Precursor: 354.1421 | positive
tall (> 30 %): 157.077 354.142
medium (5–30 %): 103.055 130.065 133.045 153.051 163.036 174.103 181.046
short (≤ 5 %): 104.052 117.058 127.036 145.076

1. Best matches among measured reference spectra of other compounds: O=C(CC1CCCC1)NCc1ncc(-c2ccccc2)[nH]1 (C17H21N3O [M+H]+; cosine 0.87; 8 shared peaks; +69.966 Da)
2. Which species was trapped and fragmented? [M+H]+
3. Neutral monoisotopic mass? 353.1340
4. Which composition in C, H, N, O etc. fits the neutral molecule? C20H17F2N3O
5. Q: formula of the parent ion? C20H18F2N3O+
6. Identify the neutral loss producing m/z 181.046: C10H11N3
7. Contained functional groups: amide; benzene ring; imidazole; aryl fluoride
8. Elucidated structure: O=C(NCc1ncc(-c2ccccc2)[nH]1)C1CC1c1ccc(F)c(F)c1
9. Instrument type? Bruker timsTOF Pro 2
10. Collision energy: 20/40/60 eV combined
11. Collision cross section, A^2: 193.4
